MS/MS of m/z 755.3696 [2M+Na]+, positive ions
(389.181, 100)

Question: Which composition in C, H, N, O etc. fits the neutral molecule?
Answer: C17H26N4O5
Question: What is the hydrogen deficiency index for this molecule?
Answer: 7
Question: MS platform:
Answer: Bruker timsTOF Pro 2
Question: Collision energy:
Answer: 20/40/60 eV combined
Question: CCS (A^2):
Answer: 266.6
